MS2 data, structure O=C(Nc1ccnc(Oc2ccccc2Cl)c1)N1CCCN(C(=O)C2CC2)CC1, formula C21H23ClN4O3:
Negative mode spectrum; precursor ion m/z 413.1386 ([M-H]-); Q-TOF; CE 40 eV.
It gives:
30-100%: 84.0456 [C4H6NO-]. 5-30%: 70.0664 [C4H8N-],167.1192 [C9H15N2O-].
